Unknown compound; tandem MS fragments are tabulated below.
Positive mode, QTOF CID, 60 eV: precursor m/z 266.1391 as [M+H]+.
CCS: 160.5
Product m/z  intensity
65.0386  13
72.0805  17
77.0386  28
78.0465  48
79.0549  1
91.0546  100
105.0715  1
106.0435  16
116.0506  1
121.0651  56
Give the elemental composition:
C14H19NO4
Can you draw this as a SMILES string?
COc1cccc(CC(=O)NC(C(=O)O)C(C)C)c1
Compound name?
2-[2-(3-methoxyphenyl)acetamido]-3-methylbutanoic acid
